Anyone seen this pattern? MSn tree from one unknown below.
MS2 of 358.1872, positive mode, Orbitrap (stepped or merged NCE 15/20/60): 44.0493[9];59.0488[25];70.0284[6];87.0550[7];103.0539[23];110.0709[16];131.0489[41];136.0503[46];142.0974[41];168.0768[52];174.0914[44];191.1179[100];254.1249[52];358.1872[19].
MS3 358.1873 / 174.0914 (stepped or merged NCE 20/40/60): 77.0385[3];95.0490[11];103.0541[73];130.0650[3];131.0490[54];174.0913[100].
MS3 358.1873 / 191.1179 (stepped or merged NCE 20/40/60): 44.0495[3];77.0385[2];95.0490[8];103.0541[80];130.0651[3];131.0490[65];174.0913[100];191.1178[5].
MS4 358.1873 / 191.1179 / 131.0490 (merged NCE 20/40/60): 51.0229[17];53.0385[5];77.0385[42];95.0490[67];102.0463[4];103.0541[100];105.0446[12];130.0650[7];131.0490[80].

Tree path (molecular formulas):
C18H24N5O3+, minus C7H12N4O2 gives C11H12NO+
C18H24N5O3+, minus C7H9N3O2 gives C11H15N2O+, minus C2H8N2 gives C9H7O+
So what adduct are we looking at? [M+H]+. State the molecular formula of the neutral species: C18H23N5O3. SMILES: c1cn(CCOC)nc1NC(=O)N1CCNC(=O)CC1c1ccccc1.
